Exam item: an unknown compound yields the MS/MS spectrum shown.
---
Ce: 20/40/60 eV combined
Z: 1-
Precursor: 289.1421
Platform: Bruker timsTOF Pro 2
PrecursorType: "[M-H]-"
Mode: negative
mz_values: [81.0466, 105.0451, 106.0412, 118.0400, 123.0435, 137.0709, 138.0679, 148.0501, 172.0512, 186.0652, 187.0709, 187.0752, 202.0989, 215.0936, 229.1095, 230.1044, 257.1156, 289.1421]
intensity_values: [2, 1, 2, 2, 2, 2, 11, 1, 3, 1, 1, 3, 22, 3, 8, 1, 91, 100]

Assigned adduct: [M-H]-. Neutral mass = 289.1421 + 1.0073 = 290.1494 Da.
The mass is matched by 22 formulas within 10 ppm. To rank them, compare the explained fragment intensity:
C13H18N6O2 +0.9 ppm, 99%
C10H19FN6O3 -3.1 ppm, 96%
C8H18F4N6O +5.4 ppm, 88%
The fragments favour C13H18N6O2 (+0.9 ppm; RDBE 8).
Assigned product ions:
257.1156 C12H13N6O-, loss of methanol (CH4O)
202.0989 C11H12N3O-, loss of C2H5N3O
138.0679 C6H8N3O-, loss of C7H9N3O
Solution: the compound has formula C13H18N6O2 and SMILES COc1nc(C)cc(N2CC(OC)C(c3c[nH]nn3)C2)n1.
